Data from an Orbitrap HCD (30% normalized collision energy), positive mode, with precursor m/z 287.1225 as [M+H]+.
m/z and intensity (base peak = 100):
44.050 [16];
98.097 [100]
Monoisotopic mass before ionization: 286.1151
Proposed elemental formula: C13H19FN2O2S
Fragment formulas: 98.097 C6H12N+; 44.050 C2H6N+
Structure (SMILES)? CN(C1CCCNCC1)S(=O)(=O)c1cccc(F)c1
